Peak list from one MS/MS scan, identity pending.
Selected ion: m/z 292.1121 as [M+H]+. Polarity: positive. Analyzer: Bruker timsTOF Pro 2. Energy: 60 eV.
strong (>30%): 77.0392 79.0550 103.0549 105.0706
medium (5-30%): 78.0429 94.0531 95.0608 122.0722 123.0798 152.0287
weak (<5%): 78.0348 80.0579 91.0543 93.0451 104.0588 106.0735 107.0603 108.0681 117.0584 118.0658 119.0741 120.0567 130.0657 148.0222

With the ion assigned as [M+H]+, the free molecule has mass 292.1121 - 1.0073 = 291.1048.
Formula: C14H17N3O2S, +2.3 ppm, RDBE 8 (one of 35 candidates at 10 ppm).
Fragment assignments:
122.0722 C6H8N3+, loss of C8H10O2S
105.0706 C8H9+, loss of C6H9N3O2S
103.0549 C8H7+, loss of C6H11N3O2S
95.0608 C5H7N2+, loss of C9H11NO2S
94.0531 C5H6N2+, loss of C9H12NO2S
79.0550 C6H7+, loss of C8H11N3O2S
77.0392 C6H5+, loss of C8H13N3O2S; phenyl
Assigned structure CCc1ccccc1S(=O)(=O)NCc1nccc(C)n1; molecular formula C14H17N3O2S.
